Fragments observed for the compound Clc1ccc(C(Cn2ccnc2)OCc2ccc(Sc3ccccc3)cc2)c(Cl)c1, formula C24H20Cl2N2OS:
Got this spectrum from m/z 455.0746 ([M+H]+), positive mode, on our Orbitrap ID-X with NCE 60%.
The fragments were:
69.0446 (4%) C3H5N2+
165.0698 (4%)
166.0777 (4%)
167.0855 (18%)
184.0341 (12%) C12H8S+
199.0574 (100%) C13H11S+
